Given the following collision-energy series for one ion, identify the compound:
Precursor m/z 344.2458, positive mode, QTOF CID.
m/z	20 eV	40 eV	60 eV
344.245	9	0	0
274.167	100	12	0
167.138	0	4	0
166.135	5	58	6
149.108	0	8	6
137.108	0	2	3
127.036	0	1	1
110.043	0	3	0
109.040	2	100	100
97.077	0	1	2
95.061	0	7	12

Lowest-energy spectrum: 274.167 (C14H20N5O+) on top. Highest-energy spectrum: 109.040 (C5H5N2O+) on top.
ADDUCT	[M+H]+
FRAGMENTS	274.167 C14H20N5O+; 166.135 C9H16N3+; 109.040 C5H5N2O+; 95.061 C5H7N2+
FORMULA	C19H29N5O
SMILES	CCC(CC)n1nc(C)cc1C(=O)N1CCC(Cc2cnn(C)c2)C1
